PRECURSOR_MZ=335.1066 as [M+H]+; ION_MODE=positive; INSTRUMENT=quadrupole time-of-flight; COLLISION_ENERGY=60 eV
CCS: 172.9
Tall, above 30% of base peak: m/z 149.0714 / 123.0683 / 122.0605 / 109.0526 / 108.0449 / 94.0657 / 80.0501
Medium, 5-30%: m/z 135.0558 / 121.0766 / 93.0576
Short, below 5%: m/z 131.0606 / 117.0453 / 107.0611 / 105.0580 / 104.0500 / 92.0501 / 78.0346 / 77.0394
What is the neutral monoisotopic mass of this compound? 334.0987
Formula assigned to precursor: C16H19N2O4S+
Interpreted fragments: 149.0714 C8H9N2O+, 109.0526 C6H7NO+, 80.0501 C5H6N+
Propose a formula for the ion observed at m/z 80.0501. C5H6N+
Product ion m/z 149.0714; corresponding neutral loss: C8H10O3S
Predicted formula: C16H18N2O4S
Equivalents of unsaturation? 9
Predicted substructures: methoxy, aniline nitrogen, sulfonamide, benzene ring, pyridine
SMILES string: COc1ccc(C)cc1S(=O)(=O)N1CCOc2ncc(C)cc21
